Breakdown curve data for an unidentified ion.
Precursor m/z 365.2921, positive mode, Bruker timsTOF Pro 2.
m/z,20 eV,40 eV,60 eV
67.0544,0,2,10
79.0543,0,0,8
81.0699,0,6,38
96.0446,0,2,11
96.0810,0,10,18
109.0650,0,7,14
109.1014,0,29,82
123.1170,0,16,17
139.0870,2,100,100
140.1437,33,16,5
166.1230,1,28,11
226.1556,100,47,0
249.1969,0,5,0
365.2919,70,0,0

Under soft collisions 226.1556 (C11H20N3O2+) leads; under hard collisions 139.0870 (C7H11N2O+) leads.
1. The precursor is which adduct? [M+H]+
2. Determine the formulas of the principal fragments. 226.1556 C11H20N3O2+, 166.1230 C10H16NO+, 140.1437 C9H18N+, 139.0870 C7H11N2O+, 123.1170 C9H15+, 109.1014 C8H13+, 109.0650 C7H9O+, 96.0810 C6H10N+
3. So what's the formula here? C20H36N4O2
4. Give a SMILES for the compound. CCCNC(=O)CN1CCC(NC(=O)N2CC(C)(C)C3CCCC32)CC1
